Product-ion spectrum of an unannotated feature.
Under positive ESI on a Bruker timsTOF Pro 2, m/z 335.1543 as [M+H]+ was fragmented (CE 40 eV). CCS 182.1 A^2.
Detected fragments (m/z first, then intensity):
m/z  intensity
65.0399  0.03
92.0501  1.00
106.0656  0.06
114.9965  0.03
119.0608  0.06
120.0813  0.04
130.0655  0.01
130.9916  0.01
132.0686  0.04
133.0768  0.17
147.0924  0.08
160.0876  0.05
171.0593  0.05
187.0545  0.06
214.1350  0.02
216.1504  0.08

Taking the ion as [M+H]+, the neutral mass is 335.1543 - 1.0073 = 334.1470 Da.
Formula: C16H22N4O2S, +2.0 ppm, RDBE 8 (one of 53 candidates at 10 ppm).
Which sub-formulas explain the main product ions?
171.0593 C7H11N2OS+, loss of C9H12N2O
147.0924 C9H11N2+, loss of C7H12N2O2S
133.0768 C8H9N2+, loss of C8H14N2O2S
132.0686 C8H8N2+, loss of C8H15N2O2S
119.0608 C7H7N2+, loss of C9H16N2O2S
114.9965 C3H3N2OS+, loss of C13H20N2O
106.0656 C7H8N+, loss of C9H15N3O2S
92.0501 C6H6N+, loss of C10H17N3O2S
The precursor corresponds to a C16H22N4O2S species with structure CC(C)Cn1cnc(S(=O)(=O)N(Cc2cccnc2)C2CC2)c1.
